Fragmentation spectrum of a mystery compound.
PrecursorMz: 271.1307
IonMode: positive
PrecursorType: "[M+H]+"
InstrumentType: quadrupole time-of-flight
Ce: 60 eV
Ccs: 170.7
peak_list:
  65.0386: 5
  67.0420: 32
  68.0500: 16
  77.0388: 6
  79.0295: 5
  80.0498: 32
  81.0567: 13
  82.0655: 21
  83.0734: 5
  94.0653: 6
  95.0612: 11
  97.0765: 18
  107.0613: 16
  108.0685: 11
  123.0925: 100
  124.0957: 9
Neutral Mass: 270.1229
Precursor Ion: C13H15N6O+
Fragments: 123.0925 C7H11N2+; 97.0765 C5H9N2+; 80.0498 C5H6N+
Formula: C13H14N6O
Smiles: Cc1n[nH]c(C)c1C(C)c1nc(-c2cnccn2)no1
